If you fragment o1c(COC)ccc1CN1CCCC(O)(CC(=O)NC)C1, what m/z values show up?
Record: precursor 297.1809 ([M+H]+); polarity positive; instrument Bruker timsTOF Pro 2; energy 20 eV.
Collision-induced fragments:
W up to 5%:
152.0944,216.1024
M 5 to 30%:
97.0652,155.1182,173.1287,192.1023,247.1446,297.1815
S over 30%:
125.0601,265.1549
CCS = 169.9
